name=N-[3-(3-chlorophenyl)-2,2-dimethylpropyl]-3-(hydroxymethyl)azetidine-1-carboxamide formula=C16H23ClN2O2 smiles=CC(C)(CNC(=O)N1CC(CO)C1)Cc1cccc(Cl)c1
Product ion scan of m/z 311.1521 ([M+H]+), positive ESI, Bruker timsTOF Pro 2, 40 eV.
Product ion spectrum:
mass/charge	abundance
70.066	13
84.045	16
88.076	100
114.055	14
125.016	63
131.082	11
139.031	32
